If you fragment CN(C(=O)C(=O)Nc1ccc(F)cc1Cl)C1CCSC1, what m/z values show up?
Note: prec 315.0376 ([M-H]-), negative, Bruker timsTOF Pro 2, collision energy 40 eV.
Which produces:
108.0255;44(C6H3FN-) 113.9970;71 116.0530;29(C5H10NS-) 134.0041;115(C7HFNO-) 144.0010;197(C6H4ClFN-) 149.9747;440(C7HClNO-)
169.9807;1000
CCS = 169.8
